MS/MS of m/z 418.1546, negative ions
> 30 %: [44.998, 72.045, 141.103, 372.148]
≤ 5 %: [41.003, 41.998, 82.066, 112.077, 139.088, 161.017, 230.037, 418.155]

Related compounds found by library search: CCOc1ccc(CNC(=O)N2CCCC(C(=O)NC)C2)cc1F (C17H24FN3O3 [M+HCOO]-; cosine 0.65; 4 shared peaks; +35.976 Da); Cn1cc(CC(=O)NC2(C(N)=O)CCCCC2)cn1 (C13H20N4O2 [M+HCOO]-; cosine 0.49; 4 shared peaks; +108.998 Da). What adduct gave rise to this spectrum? [M+HCOO]-. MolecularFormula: C20H24ClN3O2. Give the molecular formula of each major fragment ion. 372.148 C20H23ClN3O2-; 141.103 C7H13N2O-; 72.045 C3H6NO-. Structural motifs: amide; urea; benzene ring; piperidine; aryl chloride. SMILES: CNC(=O)C1CCCN(C(=O)NC(C)c2ccc(Cl)c3ccccc23)C1. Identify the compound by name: N1-[1-(4-chloronaphthalen-1-yl)ethyl]-N3-methylpiperidine-1,3-dicarboxamide. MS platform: Orbitrap ID-X, MSn scans merged into one pseudo-MS2. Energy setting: stepped or merged NCE 15/20/40/60.
